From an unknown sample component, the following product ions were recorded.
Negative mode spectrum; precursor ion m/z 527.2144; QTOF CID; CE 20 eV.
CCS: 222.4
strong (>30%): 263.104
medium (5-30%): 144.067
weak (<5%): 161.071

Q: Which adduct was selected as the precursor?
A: [2M-H]-
Q: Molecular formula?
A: C13H16N2O4
Q: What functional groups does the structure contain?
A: carboxylic acid; amide; pyridine; morpholine
Q: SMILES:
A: O=C(O)CC1COCCN1C(=O)Cc1cccnc1
Q: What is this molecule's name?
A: 2-{4-[2-(pyridin-3-yl)acetyl]morpholin-3-yl}acetic acid
